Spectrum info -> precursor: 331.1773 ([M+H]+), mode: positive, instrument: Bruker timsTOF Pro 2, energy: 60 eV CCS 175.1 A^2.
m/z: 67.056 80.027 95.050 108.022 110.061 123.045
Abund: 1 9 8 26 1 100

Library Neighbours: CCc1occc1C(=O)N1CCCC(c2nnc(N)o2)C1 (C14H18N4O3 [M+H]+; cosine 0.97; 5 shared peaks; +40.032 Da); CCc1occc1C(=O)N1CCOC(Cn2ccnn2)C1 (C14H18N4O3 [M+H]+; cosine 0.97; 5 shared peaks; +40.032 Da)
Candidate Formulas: C15H27N2O4P (-2.5 ppm), C17H22N4O3 (+2.5 ppm), C15H19FN8 (-5.0 ppm), C12H28FN2O5P (-5.9 ppm), C10H27N4O6P (+9.7 ppm); 39 CHNOPSFCl formulas within 10 ppm
Formula: C17H22N4O3
Smiles: CCc1occc1C(=O)N1CCC(c2cc(O)nc(N(C)C)n2)C1
